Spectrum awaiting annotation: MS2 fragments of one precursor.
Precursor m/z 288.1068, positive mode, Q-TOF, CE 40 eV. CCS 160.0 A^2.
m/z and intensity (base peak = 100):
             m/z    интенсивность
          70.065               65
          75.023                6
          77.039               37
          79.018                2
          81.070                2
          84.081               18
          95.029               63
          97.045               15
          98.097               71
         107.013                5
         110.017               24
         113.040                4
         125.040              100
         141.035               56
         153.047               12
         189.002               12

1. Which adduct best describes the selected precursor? [M+H]+
2. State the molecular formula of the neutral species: C13H18FNO3S
3. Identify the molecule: 1-(4-fluoro-3-methoxybenzenesulfonyl)azepane
4. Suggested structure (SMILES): COc1cc(S(=O)(=O)N2CCCCCC2)ccc1F
